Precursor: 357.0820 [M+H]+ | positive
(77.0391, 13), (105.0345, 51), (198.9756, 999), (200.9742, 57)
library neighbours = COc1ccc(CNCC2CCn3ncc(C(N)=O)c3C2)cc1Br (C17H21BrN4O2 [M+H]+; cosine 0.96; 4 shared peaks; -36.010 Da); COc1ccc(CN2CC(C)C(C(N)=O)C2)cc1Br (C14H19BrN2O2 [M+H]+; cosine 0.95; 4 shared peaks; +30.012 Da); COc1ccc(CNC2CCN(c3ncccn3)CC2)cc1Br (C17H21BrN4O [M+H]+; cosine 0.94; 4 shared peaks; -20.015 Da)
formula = C15H21BrN2O3
smiles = COc1ccc(CN2CCCC(O)(CC(N)=O)C2)cc1Br
instrument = Bruker timsTOF Pro 2
collision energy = 40 eV
ccs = 176.2
